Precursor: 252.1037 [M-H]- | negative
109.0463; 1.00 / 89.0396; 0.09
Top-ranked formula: C13H16FNO3. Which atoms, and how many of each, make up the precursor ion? C13H15FNO3-. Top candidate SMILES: O=C(Cc1cccc(F)c1)NCC1(O)CCOC1. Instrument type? Bruker timsTOF Pro 2. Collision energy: 40 eV. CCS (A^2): 158.2.
